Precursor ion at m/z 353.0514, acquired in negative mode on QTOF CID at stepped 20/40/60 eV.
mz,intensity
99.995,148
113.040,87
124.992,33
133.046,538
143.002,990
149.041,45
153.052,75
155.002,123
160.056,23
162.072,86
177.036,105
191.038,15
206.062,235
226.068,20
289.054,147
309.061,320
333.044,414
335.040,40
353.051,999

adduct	[M-H]-
formula	C16H13ClF2N2O3
precursor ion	C16H12ClF2N2O3-
fragments	333.044 C16H11ClFN2O3-, 309.061 C15H12ClF2N2O-, 289.054 C15H11ClFN2O-, 177.036 C10H6FO2-, 155.002 C6H4ClN2O-, 143.002 C5H4ClN2O-, 133.046 C9H6F-, 99.995 C4H3ClN-
groups	carboxylic acid; amide; benzene ring; pyrrolidine; aryl fluoride; aryl chloride
smiles	c1c(F)ccc(C2CN(C(=O)c3cc(Cl)c[nH]3)CC2C(=O)O)c1F
